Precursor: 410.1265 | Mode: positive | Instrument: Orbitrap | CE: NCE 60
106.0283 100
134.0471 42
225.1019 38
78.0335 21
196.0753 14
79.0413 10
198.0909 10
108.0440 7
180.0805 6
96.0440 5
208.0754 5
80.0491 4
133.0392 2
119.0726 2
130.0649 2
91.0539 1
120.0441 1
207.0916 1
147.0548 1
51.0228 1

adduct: [M+H]+
neutral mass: 409.1193
formula: C22H20ClN3O3
fragments: 225.1019 C14H13N2O+; 108.0440 C6H6NO+; 106.0283 C6H4NO+; 79.0413 C5H5N+; 78.0335 C5H4N+
smiles: COc1ccc(NC(=O)C(Cc2ccccc2)NC(=O)c2cccnc2)cc1Cl
